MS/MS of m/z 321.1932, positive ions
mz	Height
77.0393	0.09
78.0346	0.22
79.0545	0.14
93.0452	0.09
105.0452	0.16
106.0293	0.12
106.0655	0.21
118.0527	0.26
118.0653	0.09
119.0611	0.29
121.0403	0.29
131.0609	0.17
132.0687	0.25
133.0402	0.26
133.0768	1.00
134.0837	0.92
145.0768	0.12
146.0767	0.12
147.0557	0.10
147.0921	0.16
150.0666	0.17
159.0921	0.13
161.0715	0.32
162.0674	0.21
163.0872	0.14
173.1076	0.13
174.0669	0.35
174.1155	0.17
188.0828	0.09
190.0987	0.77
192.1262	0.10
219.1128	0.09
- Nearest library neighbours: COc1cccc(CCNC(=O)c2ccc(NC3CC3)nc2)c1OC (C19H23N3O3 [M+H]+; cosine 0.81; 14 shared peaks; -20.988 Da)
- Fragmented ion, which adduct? [M+H]+
- Formula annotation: C16H24N4O3
- What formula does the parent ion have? C16H25N4O3+
- Main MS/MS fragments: 190.0987 C10H12N3O+, 174.0669 C9H8N3O+, 161.0715 C9H9N2O+, 134.0837 C8H10N2+, 133.0768 C8H9N2+, 121.0403 C6H5N2O+, 119.0611 C7H7N2+, 118.0527 C7H6N2+
- functional_groups: amide; pyridine; morpholine
- Tentative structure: CCNC(=O)CNC(=O)c1ccc(N2CC(C)OC(C)C2)nc1
- Identify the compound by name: 2-{[6-(2,6-dimethylmorpholin-4-yl)pyridin-3-yl]formamido}-N-ethylacetamide
- Which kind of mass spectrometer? Bruker timsTOF Pro 2
- CE: 60 eV
- Collision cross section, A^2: 187.5
